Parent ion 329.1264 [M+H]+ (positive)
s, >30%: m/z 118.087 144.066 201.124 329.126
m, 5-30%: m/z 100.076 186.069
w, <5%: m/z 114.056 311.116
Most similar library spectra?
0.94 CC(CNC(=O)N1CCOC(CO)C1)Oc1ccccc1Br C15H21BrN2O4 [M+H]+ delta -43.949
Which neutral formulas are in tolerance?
C15H21ClN2O4 (+0.4 ppm), C13H26ClFN2S2 (-5.7 ppm), C10H21FN4O5S (-7.8 ppm), C11H16F4N4O3 (+10.0 ppm); 59 CHNOPSFCl formulas within 10 ppm
Molecular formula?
C15H21ClN2O4
Anything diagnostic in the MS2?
100.076 = methylene-morpholinium
SMILES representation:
c1(Cl)cccc(OC(C)CNC(=O)N2CCOC(CO)C2)c1
MS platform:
Bruker timsTOF Pro 2
Which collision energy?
20 eV
Collision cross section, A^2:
177.0
